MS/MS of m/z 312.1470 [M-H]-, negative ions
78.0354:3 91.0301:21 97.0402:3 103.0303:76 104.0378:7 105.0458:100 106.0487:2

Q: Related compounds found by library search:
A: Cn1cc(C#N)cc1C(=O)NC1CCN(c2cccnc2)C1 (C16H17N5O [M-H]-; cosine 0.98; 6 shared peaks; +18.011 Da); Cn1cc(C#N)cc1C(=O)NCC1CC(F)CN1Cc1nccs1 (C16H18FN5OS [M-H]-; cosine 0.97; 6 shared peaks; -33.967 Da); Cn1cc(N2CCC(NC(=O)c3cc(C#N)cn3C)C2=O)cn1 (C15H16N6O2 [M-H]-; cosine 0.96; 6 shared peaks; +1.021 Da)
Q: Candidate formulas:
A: C8H21ClFN9O (+0.4 ppm), C16H19N5O2 (+1.3 ppm), C12H27NO6S (-5.2 ppm), C16H24FNO2S (+9.9 ppm); 27 CHNOPSFCl formulas within 10 ppm
Q: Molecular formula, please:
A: C16H19N5O2
Q: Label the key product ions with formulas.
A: 105.0458 C6H5N2-; 104.0378 C6H4N2-; 103.0303 C6H3N2-; 91.0301 C5H3N2-; 78.0354 C5H4N-
Q: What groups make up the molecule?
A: amide; nitrile; imidazole
Q: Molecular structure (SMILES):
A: CCn1ccnc1C1OCCC1NC(=O)c1cc(C#N)cn1C
Q: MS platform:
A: Bruker timsTOF Pro 2
Q: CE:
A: 40 eV
Q: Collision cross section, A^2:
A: 176.6
